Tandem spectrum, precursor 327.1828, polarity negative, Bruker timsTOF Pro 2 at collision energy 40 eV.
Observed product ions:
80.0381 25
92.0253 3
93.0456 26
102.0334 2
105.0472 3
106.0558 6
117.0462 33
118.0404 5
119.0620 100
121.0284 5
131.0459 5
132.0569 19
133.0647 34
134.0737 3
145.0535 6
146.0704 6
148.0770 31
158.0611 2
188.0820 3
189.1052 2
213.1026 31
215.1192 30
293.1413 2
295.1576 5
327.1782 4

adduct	[M-H]-
formula	C18H24N4O2
smiles	COC1CC(c2ncc[nH]2)N(Cc2cccc(C(=O)N(C)C)c2)C1
